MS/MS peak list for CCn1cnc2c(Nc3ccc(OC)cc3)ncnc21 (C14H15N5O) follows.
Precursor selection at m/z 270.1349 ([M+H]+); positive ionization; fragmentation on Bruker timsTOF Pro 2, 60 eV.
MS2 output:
tall (30-100%)	198.078 [C10H8N5+]	120.044 [C7H6NO+]	108.045 [C6H6NO+]	93.033 [C6H5O+]	226.073 [C11H8N5O+]	80.050 [C5H6N+]	171.066
